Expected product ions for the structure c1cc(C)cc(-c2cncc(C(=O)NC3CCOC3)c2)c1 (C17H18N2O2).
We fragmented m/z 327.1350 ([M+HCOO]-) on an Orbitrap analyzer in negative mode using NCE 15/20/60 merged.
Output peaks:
strong (>30%): 44.998 281.130 [C17H17N2O2-]
medium (5-30%): 168.082 [C12H10N-]
